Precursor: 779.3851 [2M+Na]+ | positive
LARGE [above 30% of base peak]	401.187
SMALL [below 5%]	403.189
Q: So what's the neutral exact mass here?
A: 378.1977
Q: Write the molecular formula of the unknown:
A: C20H30N2O3S
Q: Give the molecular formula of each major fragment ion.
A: 401.187 C20H30N2NaO3S+
Q: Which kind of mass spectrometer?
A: Bruker timsTOF Pro 2
Q: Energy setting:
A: 40 eV
Q: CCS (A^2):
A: 281.5
